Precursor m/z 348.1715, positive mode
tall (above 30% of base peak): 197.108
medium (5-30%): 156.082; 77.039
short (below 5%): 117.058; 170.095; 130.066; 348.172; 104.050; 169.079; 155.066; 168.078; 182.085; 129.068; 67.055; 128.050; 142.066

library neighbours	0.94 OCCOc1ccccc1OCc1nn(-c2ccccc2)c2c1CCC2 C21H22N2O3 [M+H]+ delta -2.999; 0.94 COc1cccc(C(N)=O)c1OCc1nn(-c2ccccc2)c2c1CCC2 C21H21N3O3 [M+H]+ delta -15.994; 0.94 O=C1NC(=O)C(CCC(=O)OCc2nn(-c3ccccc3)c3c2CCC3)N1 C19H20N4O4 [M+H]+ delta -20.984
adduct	[M+H]+
formula	C21H21N3O2
fragments	197.108 C13H13N2+, 117.058 C8H7N+, 77.039 C6H5+
diagnostic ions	77.039 = phenyl
name	N-[2-({1-phenyl-1H,4H,5H,6H-cyclopenta[c]pyrazol-3-yl}methoxy)phenyl]acetamide
smiles	CC(=O)Nc1ccccc1OCc1nn(-c2ccccc2)c2c1CCC2
instrument	Bruker timsTOF Pro 2
collision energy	20/40/60 eV combined
ccs	180.2
